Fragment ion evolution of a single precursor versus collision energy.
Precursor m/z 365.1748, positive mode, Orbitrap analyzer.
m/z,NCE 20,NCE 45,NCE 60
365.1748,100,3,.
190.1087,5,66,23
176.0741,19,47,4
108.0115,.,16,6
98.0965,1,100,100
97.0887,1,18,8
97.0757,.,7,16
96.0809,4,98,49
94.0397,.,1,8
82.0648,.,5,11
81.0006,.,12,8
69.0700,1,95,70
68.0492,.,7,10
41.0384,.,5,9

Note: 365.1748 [C16H25N6O2S+] is the top peak at low CE, replaced by 98.0965 [C6H12N+] once the energy is high.
Ion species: [M+H]+. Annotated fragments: 190.1087 C9H12N5+, 176.0741 C7H14NO2S+, 108.0115 C2H6NO2S+, 98.0965 C6H12N+, 97.0887 C6H11N+, 97.0757 C5H9N2+, 96.0809 C6H10N+, 82.0648 C5H8N+. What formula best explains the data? C16H24N6O2S. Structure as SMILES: Cc1cc(C)n(-c2ccnc(NC3CCN(S(C)(=O)=O)CC3C)n2)n1.
